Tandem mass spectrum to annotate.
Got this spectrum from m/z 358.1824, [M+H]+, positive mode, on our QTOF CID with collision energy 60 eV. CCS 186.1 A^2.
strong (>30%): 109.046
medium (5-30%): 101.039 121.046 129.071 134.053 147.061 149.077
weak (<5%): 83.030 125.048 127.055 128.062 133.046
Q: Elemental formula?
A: C21H24FNO3
Q: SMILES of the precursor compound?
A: c1(OCC)ccc(OCC)cc1NC(=O)C1(c2cccc(F)c2)CCC1
